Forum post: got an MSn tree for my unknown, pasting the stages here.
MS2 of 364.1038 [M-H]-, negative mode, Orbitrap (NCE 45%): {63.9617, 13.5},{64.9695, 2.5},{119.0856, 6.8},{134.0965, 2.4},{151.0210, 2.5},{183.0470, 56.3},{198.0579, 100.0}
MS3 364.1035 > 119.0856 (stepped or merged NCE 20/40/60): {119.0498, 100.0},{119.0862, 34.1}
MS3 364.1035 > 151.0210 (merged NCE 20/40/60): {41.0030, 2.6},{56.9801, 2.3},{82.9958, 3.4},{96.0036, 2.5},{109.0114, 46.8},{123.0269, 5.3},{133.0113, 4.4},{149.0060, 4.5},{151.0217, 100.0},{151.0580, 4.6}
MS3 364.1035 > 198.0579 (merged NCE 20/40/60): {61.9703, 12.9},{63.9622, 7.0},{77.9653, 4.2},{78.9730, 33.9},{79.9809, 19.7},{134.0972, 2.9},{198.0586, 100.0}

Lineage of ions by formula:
C18H22NO3S2- -(C9H10OS)-> C9H12NO2S-
formula: C18H23NO3S2
smiles: Cc1cc(C)c(S(=O)(=O)NCC2(O)CCCc3sccc32)cc1C
name: N-[(4-hydroxy-4,5,6,7-tetrahydro-1-benzothiophen-4-yl)methyl]-2,4,5-trimethylbenzene-1-sulfonamide
